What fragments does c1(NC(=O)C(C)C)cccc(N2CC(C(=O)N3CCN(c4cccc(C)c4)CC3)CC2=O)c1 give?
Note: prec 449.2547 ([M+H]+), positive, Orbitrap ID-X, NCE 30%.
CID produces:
INTENSE [over 30%]: 259.1441 [C15H19N2O2+]	191.1177 [C11H15N2O+] | MODERATE [5 to 30%]: 379.2125 [C22H27N4O2+]	91.0542 [C7H7+] | FAINT [up to 5%]: 431.2434 [C26H31N4O2+]	357.1709 [C22H21N4O+]	233.1163	232.1086 [C12H14N3O2+]	126.0548 [C6H8NO2+]
